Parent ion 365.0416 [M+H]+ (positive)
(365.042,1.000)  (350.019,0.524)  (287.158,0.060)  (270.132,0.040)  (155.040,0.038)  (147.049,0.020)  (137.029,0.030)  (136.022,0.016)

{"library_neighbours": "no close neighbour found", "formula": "C16H13FN2O3S2", "fragments": "350.019 C15H11FN2O3S2+; 155.040 C7H9NOS+", "smiles": "C[S+]([O-])c1cccc(NS(=O)(=O)c2ccc(F)c3ncccc23)c1", "instrument": "Orbitrap ID-X", "collision_energy": "20% (normalized)"}
